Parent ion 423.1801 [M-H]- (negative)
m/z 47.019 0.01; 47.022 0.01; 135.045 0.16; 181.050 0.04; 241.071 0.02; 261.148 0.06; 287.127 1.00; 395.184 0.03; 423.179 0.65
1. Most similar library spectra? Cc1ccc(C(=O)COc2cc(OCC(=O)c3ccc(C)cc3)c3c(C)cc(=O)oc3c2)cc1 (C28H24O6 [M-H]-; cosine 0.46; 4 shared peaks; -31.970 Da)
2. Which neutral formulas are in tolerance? C16H33ClF3N2O3P (+1.0 ppm), C14H32F3N4O3PS (-2.6 ppm), C25H28O6 (-2.9 ppm), C16H30FN4O6P (-3.1 ppm), C21H32N2O3S2 (+4.6 ppm); 70 CHNOPSFCl formulas within 5 ppm
3. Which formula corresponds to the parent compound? C25H28O6
4. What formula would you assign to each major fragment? 287.127 C17H19O4-; 261.148 C16H21O3-; 181.050 C9H9O4-; 135.045 C8H7O2-
5. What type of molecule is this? Flavonoids / Flavans
6. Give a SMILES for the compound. CC(C)=CCCC(C)=CCc1c(O)cc2c(c1O)C(=O)CC(c1ccc(O)c(O)c1)O2
7. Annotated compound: Nymphaeol a
8. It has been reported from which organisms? Paulownia tomentosa, Schizolaena hystrix, Macaranga alnifolia, Macaranga tanarius
9. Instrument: Orbitrap ID-X
10. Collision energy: NCE 20%
